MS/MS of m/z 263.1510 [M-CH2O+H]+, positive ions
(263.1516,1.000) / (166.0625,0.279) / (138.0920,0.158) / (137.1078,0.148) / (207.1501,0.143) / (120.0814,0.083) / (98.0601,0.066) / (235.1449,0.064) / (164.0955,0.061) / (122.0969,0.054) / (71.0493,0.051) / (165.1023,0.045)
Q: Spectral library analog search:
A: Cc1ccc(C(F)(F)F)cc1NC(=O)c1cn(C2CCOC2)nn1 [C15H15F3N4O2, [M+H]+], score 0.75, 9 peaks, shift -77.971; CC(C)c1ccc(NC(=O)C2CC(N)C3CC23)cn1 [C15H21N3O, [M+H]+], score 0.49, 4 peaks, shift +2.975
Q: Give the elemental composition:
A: C14H20N4O3
Q: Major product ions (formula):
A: 166.0625 C7H8N3O2+; 138.0920 C8H12NO+; 137.1078 C8H13N2+; 120.0814 C8H10N+; 98.0601 C5H8NO+
Q: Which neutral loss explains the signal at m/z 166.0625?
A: C6H11N
Q: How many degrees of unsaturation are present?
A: 7
Q: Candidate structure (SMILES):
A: NCC(NC(=O)c1cnc(C(=O)O)cn1)C1CCCCC1
Q: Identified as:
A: 5-[(2-amino-1-cyclohexylethyl)carbamoyl]pyrazine-2-carboxylic acid
Q: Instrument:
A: Bruker timsTOF Pro 2
Q: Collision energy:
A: 20/40/60 eV combined
Q: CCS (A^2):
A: 160.0
